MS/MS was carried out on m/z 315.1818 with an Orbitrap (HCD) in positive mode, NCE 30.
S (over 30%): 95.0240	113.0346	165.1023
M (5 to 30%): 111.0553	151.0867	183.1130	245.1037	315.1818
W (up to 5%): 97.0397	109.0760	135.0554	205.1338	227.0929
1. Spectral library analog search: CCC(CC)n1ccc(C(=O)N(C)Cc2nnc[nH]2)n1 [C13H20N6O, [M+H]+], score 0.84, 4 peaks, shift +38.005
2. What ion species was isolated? [M+H]+
3. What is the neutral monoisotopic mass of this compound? 314.1743
4. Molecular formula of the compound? C17H22N4O2
5. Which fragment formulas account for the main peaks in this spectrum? 245.1037 C12H13N4O2+, 165.1023 C9H13N2O+, 151.0867 C8H11N2O+, 95.0240 C4H3N2O+
6. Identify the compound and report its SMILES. CCC(CC)n1nccc1C(=O)N1CC(C)Oc2ncccc21
